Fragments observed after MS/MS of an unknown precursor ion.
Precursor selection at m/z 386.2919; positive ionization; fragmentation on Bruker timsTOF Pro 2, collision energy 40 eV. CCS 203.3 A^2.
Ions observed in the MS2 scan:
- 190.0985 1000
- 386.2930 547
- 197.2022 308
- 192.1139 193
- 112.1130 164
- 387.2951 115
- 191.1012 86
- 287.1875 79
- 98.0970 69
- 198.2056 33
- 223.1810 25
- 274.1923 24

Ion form [M+H]+; neutral M computed as 386.2919 - 1.0073 = 385.2846.
Of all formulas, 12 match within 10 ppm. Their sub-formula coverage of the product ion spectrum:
C22H35N5O +1.2 ppm, 89%
C19H36FN5O2 -1.8 ppm, 27%
C20H40N3O2P -3.1 ppm, 27%
C17H35F4N5 +4.6 ppm, 30%
In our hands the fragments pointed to C22H35N5O: +1.2 ppm, RDBE 8.
With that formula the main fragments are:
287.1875 C16H23N4O+, loss of C6H13N
197.2022 C12H25N2+, loss of C10H11N3O
192.1139 C10H14N3O+, loss of C12H22N2
190.0985 C10H12N3O+, loss of C12H24N2
112.1130 C7H14N+, loss of C15H22N4O
98.0970 C6H12N+, loss of C16H24N4O
Each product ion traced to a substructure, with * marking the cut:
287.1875 *CC1CCCN(C(=O)c2cnc(C3CCCC3)nc2N)C1
197.2022 *N1CCCC(CN2CCCCCC2)C1
192.1139 *C(=O)c1cnc(C2CCCC2)nc1N
190.0985 *C(=O)c1cnc(C2CCCC2)nc1N
Spectrum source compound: Nc1nc(C2CCCC2)ncc1C(=O)N1CCCC(CN2CCCCCC2)C1, C22H35N5O.
